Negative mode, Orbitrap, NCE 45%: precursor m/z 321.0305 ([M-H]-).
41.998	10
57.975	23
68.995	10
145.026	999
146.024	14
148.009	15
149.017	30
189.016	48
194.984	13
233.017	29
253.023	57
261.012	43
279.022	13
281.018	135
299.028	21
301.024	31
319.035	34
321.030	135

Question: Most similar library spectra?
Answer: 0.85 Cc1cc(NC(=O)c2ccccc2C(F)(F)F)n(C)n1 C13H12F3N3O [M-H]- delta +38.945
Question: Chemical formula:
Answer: C15H9F3N2OS
Question: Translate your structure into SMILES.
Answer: O=C(Nc1nc2ccccc2s1)c1ccccc1C(F)(F)F
